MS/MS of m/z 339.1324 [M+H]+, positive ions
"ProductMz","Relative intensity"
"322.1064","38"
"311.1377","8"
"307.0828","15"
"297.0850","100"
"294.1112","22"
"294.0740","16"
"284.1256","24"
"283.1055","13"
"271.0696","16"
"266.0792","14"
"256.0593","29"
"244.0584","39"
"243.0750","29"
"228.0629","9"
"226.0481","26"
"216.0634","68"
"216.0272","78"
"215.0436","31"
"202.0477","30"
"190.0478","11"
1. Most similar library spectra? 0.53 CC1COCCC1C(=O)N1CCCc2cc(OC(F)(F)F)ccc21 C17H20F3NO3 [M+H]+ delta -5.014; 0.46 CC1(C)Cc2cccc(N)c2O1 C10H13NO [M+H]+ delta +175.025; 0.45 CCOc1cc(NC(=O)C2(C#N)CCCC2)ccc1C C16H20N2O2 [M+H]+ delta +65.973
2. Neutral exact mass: 338.1242
3. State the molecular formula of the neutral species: C17H17F3N2O2
4. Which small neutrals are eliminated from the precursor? H3N (ammonia) to 322.1064
5. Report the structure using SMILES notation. N#CC1(C(=O)N2CCCc3cc(OC(F)(F)F)ccc32)CCCC1
6. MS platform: Bruker timsTOF Pro 2
7. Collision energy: 40 eV
8. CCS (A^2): 174.8
